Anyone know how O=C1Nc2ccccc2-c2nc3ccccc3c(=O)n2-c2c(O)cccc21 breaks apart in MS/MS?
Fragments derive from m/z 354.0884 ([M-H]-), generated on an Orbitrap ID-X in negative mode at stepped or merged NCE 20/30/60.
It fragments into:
41.9981; 71.3 | 167.0497; 3.6 | 255.0912; 2.9 | 283.0859; 5.0 | 311.0806; 12.7 | 354.0856; 100.0
